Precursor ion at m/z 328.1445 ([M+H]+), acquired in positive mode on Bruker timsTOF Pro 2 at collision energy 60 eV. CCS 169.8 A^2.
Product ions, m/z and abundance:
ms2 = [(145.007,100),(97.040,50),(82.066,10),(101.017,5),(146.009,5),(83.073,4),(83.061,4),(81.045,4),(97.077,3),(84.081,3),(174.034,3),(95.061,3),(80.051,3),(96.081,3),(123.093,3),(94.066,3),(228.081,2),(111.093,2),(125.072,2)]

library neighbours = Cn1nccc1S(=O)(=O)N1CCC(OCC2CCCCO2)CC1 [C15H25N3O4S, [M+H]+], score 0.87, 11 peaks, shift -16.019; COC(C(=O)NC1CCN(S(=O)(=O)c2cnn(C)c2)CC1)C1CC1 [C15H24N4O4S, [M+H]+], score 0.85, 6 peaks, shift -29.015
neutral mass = 327.1365
candidate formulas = C13H21N5O3S (+2.2 ppm), C9H20F2N7O2P (-3.6 ppm), C10H20ClF2N7O (-4.2 ppm), C10H17N9O4 (-9.6 ppm); 41 CHNOPSFCl formulas within 10 ppm
formula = C13H21N5O3S
fragments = 145.007 C4H5N2O2S+, 101.017 C3H5N2S+, 97.040 C4H5N2O+, 83.073 C5H9N+, 82.066 C5H8N+
smiles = Cn1nccc1S(=O)(=O)N1CCCC(N2CCNCC2=O)C1
